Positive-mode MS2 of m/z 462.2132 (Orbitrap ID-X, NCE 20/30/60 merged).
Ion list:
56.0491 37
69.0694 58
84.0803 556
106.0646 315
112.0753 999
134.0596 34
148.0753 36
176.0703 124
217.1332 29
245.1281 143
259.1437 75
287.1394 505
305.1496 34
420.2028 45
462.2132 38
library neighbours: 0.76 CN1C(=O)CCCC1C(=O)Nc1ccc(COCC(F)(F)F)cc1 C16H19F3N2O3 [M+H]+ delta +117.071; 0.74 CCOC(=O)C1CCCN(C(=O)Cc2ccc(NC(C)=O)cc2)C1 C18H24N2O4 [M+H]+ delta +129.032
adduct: [M+H]+
formula: C25H27N5O4
fragments: 112.0753 C6H10NO+, 106.0646 C7H8N+, 84.0803 C5H10N+
class: Azoles / Oxadiazoles
smiles: CC(=O)Nc1ccc(CC(=O)N2CCCC(c3nc(-c4ccc(NC(C)=O)cc4)no3)C2)cc1
name: N-[4-(5-{1-[2-(4-ACETAMIDOPHENYL)ACETYL]PIPERIDIN-3-YL}-1,2,4-OXADIAZOL-3-YL)PHENYL]ACETAMIDE
